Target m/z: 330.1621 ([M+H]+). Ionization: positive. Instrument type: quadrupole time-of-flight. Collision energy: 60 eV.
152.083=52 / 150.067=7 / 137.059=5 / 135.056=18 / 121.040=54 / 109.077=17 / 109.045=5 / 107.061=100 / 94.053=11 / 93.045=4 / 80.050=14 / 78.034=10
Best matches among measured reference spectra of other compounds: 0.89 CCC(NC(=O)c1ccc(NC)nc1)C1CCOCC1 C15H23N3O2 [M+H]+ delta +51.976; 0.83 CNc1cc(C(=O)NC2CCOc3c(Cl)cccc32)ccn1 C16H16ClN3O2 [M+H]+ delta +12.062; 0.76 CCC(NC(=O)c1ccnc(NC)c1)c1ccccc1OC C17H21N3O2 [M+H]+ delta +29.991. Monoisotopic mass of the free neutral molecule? 329.1540. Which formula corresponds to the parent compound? C18H20FN3O2. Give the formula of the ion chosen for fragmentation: C18H21FN3O2+. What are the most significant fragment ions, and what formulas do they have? 109.077 C6H9N2+; 107.061 C6H7N2+; 94.053 C5H6N2+; 80.050 C5H6N+; 78.034 C5H4N+. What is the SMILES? CNc1ccc(C(=O)NC2(c3ccc(F)cc3)CCOCC2)cn1.
